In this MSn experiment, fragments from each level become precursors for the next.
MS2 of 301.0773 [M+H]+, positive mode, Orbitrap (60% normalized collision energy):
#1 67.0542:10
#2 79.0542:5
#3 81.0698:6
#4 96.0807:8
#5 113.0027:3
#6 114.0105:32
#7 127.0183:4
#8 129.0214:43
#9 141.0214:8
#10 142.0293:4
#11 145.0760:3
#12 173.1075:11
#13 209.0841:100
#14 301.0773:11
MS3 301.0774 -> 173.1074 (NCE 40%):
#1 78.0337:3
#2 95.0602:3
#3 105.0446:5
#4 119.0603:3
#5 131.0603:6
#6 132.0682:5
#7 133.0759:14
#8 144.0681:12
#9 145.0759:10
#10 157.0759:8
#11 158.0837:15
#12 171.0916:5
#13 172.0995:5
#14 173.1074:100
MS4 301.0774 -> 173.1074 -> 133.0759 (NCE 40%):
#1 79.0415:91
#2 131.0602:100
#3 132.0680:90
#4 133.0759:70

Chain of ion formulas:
C13H18ClN2O2S+ -(C2H5ClO2S)-> C11H13N2+ -(C3H4)-> C8H9N2+
FORMULA	C13H17ClN2O2S
SMILES	O=S1(=O)CCC2(CCCN(c3ccncc3Cl)C2)C1
NAME	7-(3-chloropyridin-4-yl)-2lambda6-thia-7-azaspiro[4.5]decane-2,2-dione
